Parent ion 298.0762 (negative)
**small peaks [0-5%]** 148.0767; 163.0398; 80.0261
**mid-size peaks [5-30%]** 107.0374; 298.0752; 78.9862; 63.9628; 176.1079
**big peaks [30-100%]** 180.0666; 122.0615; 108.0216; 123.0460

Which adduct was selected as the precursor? [M-H]-
What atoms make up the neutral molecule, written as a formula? C13H17NO5S
SMILES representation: C(Oc1cccc(OC)c1)C(=O)NC1CCS(=O)(=O)C1
MS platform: Bruker timsTOF Pro 2
CE: 20/40/60 eV combined
Collision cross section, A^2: 168.2
